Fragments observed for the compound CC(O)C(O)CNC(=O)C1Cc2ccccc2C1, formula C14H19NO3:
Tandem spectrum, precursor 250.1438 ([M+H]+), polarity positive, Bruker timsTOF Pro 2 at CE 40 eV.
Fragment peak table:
- dominant, over 30%: 117.0705 [C9H9+]
- intermediate, 5 to 30%: 91.0549 [C7H7+], 115.0548 [C9H7+]
